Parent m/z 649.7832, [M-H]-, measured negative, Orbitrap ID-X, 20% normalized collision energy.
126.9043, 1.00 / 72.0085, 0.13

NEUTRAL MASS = 650.7901
FORMULA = C15H12I3NO4
SMILES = NC(Cc1cc(I)c(Oc2ccc(O)c(I)c2)c(I)c1)C(=O)O
NAME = liothyronine
REPORTED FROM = Homo sapiens
